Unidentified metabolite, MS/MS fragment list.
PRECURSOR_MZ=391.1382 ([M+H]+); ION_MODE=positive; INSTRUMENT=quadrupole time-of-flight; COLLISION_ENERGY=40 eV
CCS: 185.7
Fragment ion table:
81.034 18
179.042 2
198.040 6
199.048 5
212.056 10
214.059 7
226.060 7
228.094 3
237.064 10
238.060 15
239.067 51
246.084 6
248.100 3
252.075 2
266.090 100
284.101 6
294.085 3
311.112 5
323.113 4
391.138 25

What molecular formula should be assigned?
C19H17F3N4O2
Translate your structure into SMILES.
O=C(NCc1ccco1)C1CCCN1c1nc(C(F)(F)F)nc2ccccc12
Compound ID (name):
N-[(furan-2-yl)methyl]-1-[2-(trifluoromethyl)quinazolin-4-yl]pyrrolidine-2-carboxamide
